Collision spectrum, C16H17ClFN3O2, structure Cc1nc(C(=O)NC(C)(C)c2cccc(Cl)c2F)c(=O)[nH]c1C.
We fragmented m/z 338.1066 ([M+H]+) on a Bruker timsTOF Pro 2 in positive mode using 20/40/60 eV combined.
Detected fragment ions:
peak_mz    RA         label
168.077    100        C7H10N3O2+
151.051    74         C7H7N2O2+
123.056    66
143.007    33
171.038    12         C9H9ClF+
95.061     6
338.108    5          C16H18ClFN3O2+
82.030     2
